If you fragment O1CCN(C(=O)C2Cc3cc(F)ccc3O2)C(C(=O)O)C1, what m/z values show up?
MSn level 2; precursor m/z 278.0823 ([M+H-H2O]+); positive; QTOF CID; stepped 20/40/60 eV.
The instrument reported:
83.031 134 C5H4F+
86.061 311 C4H8NO+
109.045 999 C7H6F+
137.040 809 C8H6FO+
222.094 50 C12H13FNO2+
250.088 129 C13H13FNO3+
278.079 22
